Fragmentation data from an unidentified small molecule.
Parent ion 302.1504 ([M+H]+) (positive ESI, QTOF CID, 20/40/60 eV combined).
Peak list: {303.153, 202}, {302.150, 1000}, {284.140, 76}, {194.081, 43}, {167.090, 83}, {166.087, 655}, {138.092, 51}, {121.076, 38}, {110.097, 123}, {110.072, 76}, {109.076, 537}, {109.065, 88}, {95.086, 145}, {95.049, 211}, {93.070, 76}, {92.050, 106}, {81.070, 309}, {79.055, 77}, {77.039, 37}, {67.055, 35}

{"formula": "C16H19N3O3", "groups": "amide; imide; pyridine", "smiles": "Cc1ccc(NC(=O)CN2C(=O)C3CCCCC3C2=O)nc1"}
